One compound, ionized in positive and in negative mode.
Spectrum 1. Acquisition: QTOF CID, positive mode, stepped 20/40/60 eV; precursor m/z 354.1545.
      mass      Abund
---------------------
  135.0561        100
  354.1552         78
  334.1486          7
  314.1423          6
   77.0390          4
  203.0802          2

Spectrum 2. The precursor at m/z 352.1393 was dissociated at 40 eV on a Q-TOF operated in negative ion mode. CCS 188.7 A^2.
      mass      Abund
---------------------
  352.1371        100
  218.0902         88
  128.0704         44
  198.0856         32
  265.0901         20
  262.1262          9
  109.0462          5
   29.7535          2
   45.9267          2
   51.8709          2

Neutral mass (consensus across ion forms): 353.1472 from 354.1545 as [M+H]+; 353.1466 from 352.1393 as [M-H]-
formula: C16H18F3N5O
fragments: from the [M-H]- precursor, 218.0902 C9H11F3N3-
smiles: O=C(c1cc2n(n1)CCC2)N1CCCC(c2ncc(C(F)(F)F)[nH]2)C1
